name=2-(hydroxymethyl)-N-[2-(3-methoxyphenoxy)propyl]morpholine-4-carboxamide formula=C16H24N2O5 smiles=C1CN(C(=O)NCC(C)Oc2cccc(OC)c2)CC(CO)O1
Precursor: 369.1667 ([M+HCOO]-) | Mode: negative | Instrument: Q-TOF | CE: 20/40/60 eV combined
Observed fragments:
mass/charge | 108.0215 | 123.0455 | 323.1608
Int. | 0.38 | 1.00 | 0.66
Collision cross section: 187.5
